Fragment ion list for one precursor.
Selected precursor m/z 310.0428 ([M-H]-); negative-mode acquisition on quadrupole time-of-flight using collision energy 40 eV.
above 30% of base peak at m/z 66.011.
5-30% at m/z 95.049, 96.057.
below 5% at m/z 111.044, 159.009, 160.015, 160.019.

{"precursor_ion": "C13H13ClN3O2S-", "formula": "C13H14ClN3O2S", "groups": "benzene ring, aryl chloride", "smiles": "CCc1nnc(S(=O)(=O)C2CCc3c(Cl)cccc32)[nH]1"}
